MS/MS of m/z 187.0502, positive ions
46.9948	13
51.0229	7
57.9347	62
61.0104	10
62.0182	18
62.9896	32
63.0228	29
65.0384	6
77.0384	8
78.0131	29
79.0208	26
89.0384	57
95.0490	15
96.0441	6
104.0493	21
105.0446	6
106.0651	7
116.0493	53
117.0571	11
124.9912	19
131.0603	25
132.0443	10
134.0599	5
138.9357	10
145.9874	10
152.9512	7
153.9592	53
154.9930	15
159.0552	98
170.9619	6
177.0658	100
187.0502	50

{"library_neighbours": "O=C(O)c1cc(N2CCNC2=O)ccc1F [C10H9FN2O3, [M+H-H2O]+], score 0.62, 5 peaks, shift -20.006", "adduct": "[M+H-H2O]+", "formula": "C10H8N2O3", "fragments": "159.0552 C9H7N2O+, 131.0603 C8H7N2+, 95.0490 C6H7O+, 89.0384 C7H5+, 77.0384 C6H5+", "smiles": "O=C(O)c1cccc(-n2cc[nH]c2=O)c1", "instrument": "Orbitrap ID-X, MSn scans merged into one pseudo-MS2", "collision_energy": "NCE 20/30/40/60 merged"}
